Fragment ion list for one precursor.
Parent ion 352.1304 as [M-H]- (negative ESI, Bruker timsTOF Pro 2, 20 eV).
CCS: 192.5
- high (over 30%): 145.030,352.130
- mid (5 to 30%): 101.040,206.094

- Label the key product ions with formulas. 206.094 C10H12N3O2-; 145.030 C9H5O2-; 101.040 C8H5-
- Proposed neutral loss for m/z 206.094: C9H6O2
- Give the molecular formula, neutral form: C19H19N3O4
- Ring/double-bond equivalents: 12
- Anyone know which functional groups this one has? amide, benzene ring, pyrazole
- 2D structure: c1(C(=O)NC2CCOC2c2cn(C)nc2C)cc2ccccc2c(=O)o1
